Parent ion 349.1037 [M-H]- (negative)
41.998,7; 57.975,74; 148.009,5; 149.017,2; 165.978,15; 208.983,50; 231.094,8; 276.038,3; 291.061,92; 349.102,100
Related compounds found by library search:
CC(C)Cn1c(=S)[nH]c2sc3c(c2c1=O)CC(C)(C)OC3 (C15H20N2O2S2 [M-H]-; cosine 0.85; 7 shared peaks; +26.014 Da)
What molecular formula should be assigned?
C17H22N2O2S2
Report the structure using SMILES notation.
CC1(C)Cc2c(sc3[nH]c(=S)n(C4CCCCC4)c(=O)c23)CO1
Instrument:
Orbitrap ID-X
Energy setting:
NCE 20/45/60 merged
